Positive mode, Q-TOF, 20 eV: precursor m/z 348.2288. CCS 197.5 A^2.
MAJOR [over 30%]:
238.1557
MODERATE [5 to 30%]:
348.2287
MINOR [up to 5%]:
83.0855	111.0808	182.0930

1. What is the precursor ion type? [M+H]+
2. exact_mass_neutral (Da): 347.2209
3. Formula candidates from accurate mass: C19H29N3O3 (+1.8 ppm), C9H27F2N9O3 (+3.0 ppm), C16H33N3O3S (-7.9 ppm), C14H27F2N7O (-8.6 ppm); 20 CHNOPSFCl formulas within 10 ppm
4. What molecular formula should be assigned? C19H29N3O3
5. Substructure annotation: amide, piperazine
6. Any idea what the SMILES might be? CCC(C)c1cc(C(=O)N2CCN(C(=O)CC3CCCC3)CC2)on1
7. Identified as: 1-{4-[3-(butan-2-yl)-1,2-oxazole-5-carbonyl]piperazin-1-yl}-2-cyclopentylethan-1-one
